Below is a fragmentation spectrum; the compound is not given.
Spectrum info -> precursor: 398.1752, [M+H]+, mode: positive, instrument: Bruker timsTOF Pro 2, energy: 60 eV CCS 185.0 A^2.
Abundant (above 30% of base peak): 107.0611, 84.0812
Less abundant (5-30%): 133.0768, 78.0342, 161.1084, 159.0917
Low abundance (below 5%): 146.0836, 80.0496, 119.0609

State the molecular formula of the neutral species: C21H24ClN5O. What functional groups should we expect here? tertiary amine, aniline nitrogen, benzene ring, pyridine, piperidine, aryl chloride. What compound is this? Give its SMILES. CN(CCc1nc(-c2ccc(Cl)cc2)no1)C1CCN(c2ccccn2)CC1.
